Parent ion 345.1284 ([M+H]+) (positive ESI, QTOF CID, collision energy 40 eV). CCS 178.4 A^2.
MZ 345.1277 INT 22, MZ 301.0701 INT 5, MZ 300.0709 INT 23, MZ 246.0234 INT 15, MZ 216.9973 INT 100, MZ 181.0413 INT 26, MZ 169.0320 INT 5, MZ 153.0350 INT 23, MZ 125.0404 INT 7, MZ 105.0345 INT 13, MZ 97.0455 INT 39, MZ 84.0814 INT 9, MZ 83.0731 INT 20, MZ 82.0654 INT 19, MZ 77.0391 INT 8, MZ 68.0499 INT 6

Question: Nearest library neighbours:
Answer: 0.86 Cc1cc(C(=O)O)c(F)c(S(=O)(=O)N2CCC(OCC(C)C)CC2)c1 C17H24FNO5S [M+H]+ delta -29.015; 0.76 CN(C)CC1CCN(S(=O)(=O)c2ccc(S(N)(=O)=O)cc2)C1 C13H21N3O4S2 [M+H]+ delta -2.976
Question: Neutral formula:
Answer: C15H21FN2O4S
Question: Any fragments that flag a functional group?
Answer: 77.0391 = phenyl
Question: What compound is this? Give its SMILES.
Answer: Cc1cc(C(=O)O)c(F)c(S(=O)(=O)N2CCC(CN(C)C)C2)c1
